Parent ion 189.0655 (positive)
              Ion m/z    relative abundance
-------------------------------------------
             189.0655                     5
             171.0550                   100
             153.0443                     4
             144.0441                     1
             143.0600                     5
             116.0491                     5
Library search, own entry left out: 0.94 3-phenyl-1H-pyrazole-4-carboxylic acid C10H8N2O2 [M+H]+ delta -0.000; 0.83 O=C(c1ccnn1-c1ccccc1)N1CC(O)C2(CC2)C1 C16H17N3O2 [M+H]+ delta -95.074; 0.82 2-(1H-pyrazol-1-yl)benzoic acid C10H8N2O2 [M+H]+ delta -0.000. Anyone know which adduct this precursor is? [M+H]+. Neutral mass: 188.0586. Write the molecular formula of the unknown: C10H8N2O2. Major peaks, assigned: 171.0550 C10H7N2O+; 153.0443 C10H5N2+; 143.0600 C9H7N2+. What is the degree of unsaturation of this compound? 8. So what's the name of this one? 2-(1H-pyrazol-4-yl)benzoic acid. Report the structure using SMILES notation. O=C(O)c1ccccc1-c1cn[nH]c1. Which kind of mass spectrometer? Orbitrap ID-X. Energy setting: 30% (normalized).
